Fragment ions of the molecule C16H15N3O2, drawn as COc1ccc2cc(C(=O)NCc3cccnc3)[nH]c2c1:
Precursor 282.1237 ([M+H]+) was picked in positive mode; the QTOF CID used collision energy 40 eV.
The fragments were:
mass/charge:
174.0558, 135.0561, 146.0609, 109.0767, 119.0499, 92.0499, 93.0576, 133.0532
relative abundance:
1.000, 0.688, 0.683, 0.594, 0.561, 0.453, 0.255, 0.194
ann:
C10H8NO2+, C7H7N2O+, C9H8NO+, C6H9N2+, -, C6H6N+, C6H7N+, C8H7NO+
